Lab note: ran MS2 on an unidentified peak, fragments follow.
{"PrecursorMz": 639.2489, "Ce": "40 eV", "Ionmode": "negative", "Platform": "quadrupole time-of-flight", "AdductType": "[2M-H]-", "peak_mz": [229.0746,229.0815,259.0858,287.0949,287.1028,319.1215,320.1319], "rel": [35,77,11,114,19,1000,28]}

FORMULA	C15H17FN4O3
SMILES	COC1CN(C(=O)c2ccc(CO)c(F)c2)CC1c1c[nH]nn1
